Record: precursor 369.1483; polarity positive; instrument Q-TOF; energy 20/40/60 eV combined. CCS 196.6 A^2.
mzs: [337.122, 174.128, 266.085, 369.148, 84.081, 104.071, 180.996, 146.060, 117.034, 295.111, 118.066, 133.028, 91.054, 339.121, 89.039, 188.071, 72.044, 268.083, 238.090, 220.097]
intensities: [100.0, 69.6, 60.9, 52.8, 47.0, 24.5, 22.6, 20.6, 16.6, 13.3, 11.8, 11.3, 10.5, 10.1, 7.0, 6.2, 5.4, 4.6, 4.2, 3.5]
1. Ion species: [M+H]+
2. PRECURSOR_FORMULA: C17H25N2O5S+
3. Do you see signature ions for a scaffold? 91.054 = benzyl/tropylium, 84.081 = tetrahydropyridinium (piperidine type)
4. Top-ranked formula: C17H24N2O5S
5. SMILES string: COC(=O)CCNC(=O)Cc1ccc(S(=O)(=O)N2CCCCC2)cc1
